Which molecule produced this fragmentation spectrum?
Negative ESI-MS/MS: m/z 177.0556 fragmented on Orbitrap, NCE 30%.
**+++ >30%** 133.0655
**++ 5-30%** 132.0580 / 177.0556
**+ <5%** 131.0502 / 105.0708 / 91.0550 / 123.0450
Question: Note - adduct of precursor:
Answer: [M-H]-
Question: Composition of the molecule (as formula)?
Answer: C10H10O3
Question: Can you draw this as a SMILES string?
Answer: c1cc(O)cc2c1C(CC)OC2=O
Question: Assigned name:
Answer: 3-ethyl-6-hydroxyphthalide
Question: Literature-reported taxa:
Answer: Curvularia lunata
